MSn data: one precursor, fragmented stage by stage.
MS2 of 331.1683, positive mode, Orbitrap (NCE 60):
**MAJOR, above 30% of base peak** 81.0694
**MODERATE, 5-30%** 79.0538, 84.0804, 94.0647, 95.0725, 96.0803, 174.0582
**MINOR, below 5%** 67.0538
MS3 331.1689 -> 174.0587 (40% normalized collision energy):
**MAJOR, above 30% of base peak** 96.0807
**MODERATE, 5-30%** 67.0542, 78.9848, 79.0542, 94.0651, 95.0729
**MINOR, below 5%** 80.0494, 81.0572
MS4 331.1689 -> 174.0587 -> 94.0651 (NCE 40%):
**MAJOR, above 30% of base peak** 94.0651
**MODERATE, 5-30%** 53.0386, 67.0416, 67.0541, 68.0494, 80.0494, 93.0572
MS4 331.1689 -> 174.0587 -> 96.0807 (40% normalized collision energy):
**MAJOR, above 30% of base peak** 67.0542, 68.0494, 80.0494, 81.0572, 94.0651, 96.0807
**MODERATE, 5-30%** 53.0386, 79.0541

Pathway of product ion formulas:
C15H27N2O4S+ -(C8H15NO2)-> C7H12NO2S+ -(CH4O2S)-> C6H8N+
C15H27N2O4S+ -(C8H15NO2)-> C7H12NO2S+ -(CH2O2S)-> C6H10N+
What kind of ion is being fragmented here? [M+H]+
Candidate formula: C15H26N2O4S
In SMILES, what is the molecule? COC1(CNC(=O)C2CC=CCC2)CCN(S(C)(=O)=O)CC1
